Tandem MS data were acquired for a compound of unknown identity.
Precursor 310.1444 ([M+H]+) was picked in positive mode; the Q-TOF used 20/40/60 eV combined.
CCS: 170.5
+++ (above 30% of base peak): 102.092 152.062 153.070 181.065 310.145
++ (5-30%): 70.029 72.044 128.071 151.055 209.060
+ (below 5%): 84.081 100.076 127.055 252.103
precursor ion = C19H20NO3+
formula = C19H19NO3
rdbe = 11
groups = amide; benzene ring; morpholine; furan
smiles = CC1COCCN1C(=O)Cc1coc2ccc3ccccc3c12
